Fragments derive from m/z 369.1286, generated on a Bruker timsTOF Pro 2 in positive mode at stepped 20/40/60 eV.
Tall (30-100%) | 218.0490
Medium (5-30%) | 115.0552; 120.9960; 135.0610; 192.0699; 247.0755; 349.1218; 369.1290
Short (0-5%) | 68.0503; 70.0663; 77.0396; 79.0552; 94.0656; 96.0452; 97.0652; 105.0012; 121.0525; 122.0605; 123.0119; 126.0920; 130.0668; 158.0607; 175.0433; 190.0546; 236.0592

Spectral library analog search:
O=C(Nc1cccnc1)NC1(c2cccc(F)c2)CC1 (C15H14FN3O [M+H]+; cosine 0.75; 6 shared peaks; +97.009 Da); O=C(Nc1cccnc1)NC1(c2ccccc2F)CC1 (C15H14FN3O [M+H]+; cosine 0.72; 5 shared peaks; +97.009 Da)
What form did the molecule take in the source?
[M+H]+
Neutral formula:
C17H21FN2O4S
Looking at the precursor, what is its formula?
C17H22FN2O4S+
What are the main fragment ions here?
349.1218 C17H21N2O4S+, 218.0490 C8H12NO4S+, 192.0699 C7H14NO3S+, 135.0610 C9H8F+, 120.9960 C3H5O3S+
What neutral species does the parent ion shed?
FH (hydrogen fluoride) to 349.1218
Hydrogen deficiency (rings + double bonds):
8
Inferred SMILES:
C1(NC(=O)N2CC3C(OC)CS(=O)(=O)C3C2)CC1(F)c1ccccc1
